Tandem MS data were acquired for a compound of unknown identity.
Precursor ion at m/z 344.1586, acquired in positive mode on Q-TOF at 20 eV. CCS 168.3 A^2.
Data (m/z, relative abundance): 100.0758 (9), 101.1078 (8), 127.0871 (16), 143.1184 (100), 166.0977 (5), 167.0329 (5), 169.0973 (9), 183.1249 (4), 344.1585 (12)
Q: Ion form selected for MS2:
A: [M+H]+
Q: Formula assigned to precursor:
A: C16H21F3N3O2+
Q: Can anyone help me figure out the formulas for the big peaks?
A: 169.0973 C8H13N2O2+; 143.1184 C7H15N2O+; 127.0871 C6H11N2O+; 101.1078 C5H13N2+; 100.0758 C5H10NO+
Q: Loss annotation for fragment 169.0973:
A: C8H8F3N
Q: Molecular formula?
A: C16H20F3N3O2
Q: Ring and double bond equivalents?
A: 7
Q: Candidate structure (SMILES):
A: CC(=O)N1CCCN(C(=O)NCCc2cc(F)c(F)c(F)c2)CC1
